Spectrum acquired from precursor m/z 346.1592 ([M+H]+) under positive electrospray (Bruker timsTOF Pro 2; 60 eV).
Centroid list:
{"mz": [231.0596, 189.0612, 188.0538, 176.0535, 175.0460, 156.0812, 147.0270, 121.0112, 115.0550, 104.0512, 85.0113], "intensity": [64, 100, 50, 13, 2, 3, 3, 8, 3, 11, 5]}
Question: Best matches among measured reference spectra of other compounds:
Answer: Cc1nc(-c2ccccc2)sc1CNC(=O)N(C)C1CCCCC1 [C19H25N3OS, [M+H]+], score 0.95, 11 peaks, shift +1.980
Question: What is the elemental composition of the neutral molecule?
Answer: C18H23N3O2S
Question: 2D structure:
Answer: Cc1nc(-c2ccccc2)sc1CNC(=O)NC1CCC(O)CC1
